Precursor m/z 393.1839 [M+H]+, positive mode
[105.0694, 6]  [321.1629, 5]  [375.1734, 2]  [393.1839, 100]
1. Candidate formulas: C19H30ClFO5 (+0.1 ppm), C18H30F2N2OS2 (-0.4 ppm), C20H28N2O4S (-0.9 ppm), C13H22F6N6O (+1.8 ppm), C13H31ClFN4O4P (+2.7 ppm); 55 CHNOPSFCl formulas within 5 ppm
2. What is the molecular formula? C20H28N2O4S
3. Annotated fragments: 321.1629 C17H25N2O2S+; 105.0694 C8H9+
4. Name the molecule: 4',6'-dimethyl-8-(2-phenylethanesulfonyl)-8-azaspiro[bicyclo[3.2.1]octane-3,2'-morpholin]-5'-one
5. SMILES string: CC1OC2(CC3CCC(C2)N3S(=O)(=O)CCc2ccccc2)CN(C)C1=O
6. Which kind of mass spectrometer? Orbitrap ID-X
7. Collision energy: NCE 20
